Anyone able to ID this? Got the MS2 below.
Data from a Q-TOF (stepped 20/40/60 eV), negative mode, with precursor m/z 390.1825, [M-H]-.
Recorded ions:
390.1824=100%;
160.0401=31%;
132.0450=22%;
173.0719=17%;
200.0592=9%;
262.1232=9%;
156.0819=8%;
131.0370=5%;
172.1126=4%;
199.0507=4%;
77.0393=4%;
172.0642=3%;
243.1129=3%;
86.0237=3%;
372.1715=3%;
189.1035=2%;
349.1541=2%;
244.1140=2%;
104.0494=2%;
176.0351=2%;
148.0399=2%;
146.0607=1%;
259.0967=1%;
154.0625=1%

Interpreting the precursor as [M-H]- gives M = 390.1825 + 1.0073, i.e. 391.1898 Da.
With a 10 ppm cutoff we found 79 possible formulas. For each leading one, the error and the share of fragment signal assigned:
C23H25N3O3 +0.5 ppm, 100%
C16H25N9OS -1.3 ppm, 99%
C13H23F2N9O3 +1.5 ppm, 100%
C17H26N7O2P +3.1 ppm, 99%
C16H22FN9O2 +4.4 ppm, 99%
Parsimony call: C23H25N3O3 (+0.5 ppm, RDBE 13) beats C13H23F2N9O3, which covers the fragments equally but needs more heteroatom kinds.
Explaining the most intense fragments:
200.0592 C11H8N2O2-, loss of C12H16NO
199.0507 C11H7N2O2-, loss of C12H17NO
173.0719 C10H9N2O-, loss of C13H15NO2
172.1126 C12H14N-, loss of C11H10N2O3
172.0642 C10H8N2O-, loss of C13H16NO2
156.0819 C11H10N-, loss of C12H14N2O3
77.0393 C6H5-, loss of C17H19N3O3
Fragment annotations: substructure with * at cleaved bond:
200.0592 *C(=O)Nc1c(C)noc1-c1ccccc1
199.0507 *C(=O)Nc1c(C)noc1-c1ccccc1
173.0719 *Nc1c(C)noc1-c1ccccc1
172.1126 *CCN(*)C1CCCc2ccccc21
The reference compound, Cc1noc(-c2ccccc2)c1NC(=O)N(CCO)C1CCCc2ccccc21, has the formula C23H25N3O3.
